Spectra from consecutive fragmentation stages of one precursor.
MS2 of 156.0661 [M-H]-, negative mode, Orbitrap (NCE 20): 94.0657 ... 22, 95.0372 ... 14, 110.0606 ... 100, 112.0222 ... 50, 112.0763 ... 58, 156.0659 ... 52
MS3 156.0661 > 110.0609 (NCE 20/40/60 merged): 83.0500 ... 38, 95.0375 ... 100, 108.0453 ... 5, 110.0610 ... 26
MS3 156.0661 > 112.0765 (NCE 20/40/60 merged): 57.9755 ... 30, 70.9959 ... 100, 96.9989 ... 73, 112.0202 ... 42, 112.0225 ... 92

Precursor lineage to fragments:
C7H10NO3- -(CH2O2)-> C6H8NO-
C7H10NO3- -(CO2)-> C6H10NO-
{"formula": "C7H11NO3", "smiles": "CN(C)C(=O)C1(C(=O)O)CC1"}
